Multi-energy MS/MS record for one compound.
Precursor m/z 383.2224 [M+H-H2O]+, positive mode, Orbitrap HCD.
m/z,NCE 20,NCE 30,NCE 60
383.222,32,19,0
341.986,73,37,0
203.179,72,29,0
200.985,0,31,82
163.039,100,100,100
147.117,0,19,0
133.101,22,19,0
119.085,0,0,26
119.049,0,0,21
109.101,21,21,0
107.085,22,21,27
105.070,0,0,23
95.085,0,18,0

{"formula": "C24H32O5", "np_class": "Shikimates and Phenylpropanoids; Coumarins", "smiles": "CC1(O)CCC2C(C)(C)C(O)CCC2(C)C1COc1ccc2ccc(=O)oc2c1", "name": "7-[(2,6-dihydroxy-2,5,5,8a-tetramethyl-3,4,4a,6,7,8-hexahydro-1H-naphthalen-1-yl)methoxy]chromen-2-one"}
